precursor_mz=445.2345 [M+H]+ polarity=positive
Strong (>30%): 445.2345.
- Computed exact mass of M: 444.2274
- Which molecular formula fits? C25H28N6O2
- Which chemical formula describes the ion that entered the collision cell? C25H29N6O2+
- Instrument: Orbitrap ID-X
- CE: 20% (normalized)
